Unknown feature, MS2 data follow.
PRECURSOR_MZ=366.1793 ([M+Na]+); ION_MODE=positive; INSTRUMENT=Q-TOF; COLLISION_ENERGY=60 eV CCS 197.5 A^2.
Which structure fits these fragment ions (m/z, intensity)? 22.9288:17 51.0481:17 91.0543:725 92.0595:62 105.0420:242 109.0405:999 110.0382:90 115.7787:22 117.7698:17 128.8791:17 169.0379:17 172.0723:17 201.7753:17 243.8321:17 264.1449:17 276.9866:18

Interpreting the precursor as [M+Na]+ gives M = 366.1793 - 22.9892, i.e. 343.1901 Da.
Of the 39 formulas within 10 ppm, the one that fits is C19H25N3O3 (+1.4 ppm, RDBE 9).
Fragment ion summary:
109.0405 C5H5N2O+, loss of C14H20NNaO2
105.0420 C4H6N2Na+, loss of C15H19NO3
91.0543 C7H7+, loss of C12H18N3NaO3; benzyl/tropylium
Substructures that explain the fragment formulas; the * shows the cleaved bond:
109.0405 *C(=O)c1cn(*)nc1C
105.0420 *c1cn(*)nc1C
91.0543 *Cc1ccccc1
In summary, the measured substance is Cc1nn(C(C)(C)C)cc1C(=O)N(Cc1ccccc1)C(C)C(=O)O, of composition C19H25N3O3.
